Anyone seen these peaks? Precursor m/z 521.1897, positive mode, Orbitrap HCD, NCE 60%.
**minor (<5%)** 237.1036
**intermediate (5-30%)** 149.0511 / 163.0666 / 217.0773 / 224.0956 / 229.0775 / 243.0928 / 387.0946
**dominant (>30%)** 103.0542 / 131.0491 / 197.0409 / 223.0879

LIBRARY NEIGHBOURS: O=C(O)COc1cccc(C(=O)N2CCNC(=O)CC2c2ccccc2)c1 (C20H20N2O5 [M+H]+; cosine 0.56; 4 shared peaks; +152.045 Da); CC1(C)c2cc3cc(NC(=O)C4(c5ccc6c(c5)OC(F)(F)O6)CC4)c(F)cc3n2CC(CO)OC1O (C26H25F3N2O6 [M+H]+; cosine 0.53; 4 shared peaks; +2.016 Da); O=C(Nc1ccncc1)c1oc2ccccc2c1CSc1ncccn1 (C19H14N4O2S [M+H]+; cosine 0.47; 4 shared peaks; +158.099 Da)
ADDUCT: [M+H]+
CANDIDATE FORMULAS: C26H27F3N2O6 (+0.6 ppm), C25H32ClF3O6 (-2.9 ppm), C25H39ClFO2PS2 (+4.3 ppm); 222 CHNOPSFCl formulas within 5 ppm
FORMULA: C26H27F3N2O6
FRAGMENTS: 243.0928 C14H12FN2O+; 229.0775 C13H10FN2O+; 224.0956 C11H13FN2O2+; 223.0879 C11H12FN2O2+; 217.0773 C12H10FN2O+; 197.0409 C10H7F2O2+; 131.0491 C9H7O+; 103.0542 C8H7+
CLASS: N-alkylindoles
NAME: Tezacaftor
SMILES: CC(C)(CO)c1cc2cc(NC(=O)C3(c4ccc5c(c4)OC(F)(F)O5)CC3)c(F)cc2n1CC(O)CO
